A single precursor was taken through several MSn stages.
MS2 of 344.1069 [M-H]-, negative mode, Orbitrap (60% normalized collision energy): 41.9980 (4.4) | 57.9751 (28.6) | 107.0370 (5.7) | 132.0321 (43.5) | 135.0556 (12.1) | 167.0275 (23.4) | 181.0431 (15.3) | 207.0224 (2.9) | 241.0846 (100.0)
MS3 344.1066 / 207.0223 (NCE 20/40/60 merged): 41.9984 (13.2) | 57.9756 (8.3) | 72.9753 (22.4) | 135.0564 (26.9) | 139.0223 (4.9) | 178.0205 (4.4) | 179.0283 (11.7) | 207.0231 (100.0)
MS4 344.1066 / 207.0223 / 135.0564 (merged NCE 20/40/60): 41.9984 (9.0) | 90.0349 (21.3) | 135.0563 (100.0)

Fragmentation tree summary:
C17H18N3O3S-, minus C8H11NO gives C9H7N2O2S-, minus C2OS gives C7H7N2O-
Based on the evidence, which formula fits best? C17H19N3O3S. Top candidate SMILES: CCOc1ccc(NC(=O)CSc2nc(=O)c3c([nH]2)CCC3)cc1.
